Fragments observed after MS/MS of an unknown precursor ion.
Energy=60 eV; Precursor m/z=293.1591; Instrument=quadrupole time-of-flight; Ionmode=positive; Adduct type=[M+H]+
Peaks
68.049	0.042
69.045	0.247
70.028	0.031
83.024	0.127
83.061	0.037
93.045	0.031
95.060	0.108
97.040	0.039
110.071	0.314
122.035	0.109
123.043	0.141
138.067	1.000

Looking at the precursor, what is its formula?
C12H20F3N4O+
Give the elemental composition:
C12H19F3N4O
Groups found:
urea; pyrazole; trifluoromethyl
Tentative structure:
CCCCN(CC(F)(F)F)C(=O)Nc1cc(C)nn1C
Which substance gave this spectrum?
3-butyl-1-(1,3-dimethyl-1H-pyrazol-5-yl)-3-(2,2,2-trifluoroethyl)urea
